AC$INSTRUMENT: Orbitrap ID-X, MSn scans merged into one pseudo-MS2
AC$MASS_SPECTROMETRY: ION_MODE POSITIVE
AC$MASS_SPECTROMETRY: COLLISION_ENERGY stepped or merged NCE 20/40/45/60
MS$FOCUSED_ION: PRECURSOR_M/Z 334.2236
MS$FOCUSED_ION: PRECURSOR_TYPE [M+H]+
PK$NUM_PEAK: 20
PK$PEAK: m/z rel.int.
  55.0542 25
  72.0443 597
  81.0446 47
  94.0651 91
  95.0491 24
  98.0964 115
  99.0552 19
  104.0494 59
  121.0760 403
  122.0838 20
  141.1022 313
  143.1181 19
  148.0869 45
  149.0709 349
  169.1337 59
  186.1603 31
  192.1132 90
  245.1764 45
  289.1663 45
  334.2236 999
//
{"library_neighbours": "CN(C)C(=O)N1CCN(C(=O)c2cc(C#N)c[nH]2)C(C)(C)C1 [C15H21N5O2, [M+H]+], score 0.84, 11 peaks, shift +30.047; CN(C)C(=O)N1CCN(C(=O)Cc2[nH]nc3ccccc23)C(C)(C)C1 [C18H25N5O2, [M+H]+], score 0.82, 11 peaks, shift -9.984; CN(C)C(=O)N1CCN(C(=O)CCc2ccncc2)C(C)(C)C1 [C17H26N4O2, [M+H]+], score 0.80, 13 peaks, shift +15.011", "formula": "C17H27N5O2", "precursor_ion": "C17H28N5O2+", "fragments": "149.0709 C8H9N2O+, 141.1022 C7H13N2O+, 121.0760 C7H9N2+, 98.0964 C6H12N+, 72.0443 C3H6NO+", "rdbe": "7", "groups": "amide, urea, piperazine, imidazole", "smiles": "CN(C)C(=O)N1CCN(C(=O)C2CCn3cncc3C2)C(C)(C)C1", "name": "4-{5H,6H,7H,8H-imidazo[1,5-a]pyridine-7-carbonyl}-N,N,3,3-tetramethylpiperazine-1-carboxamide"}
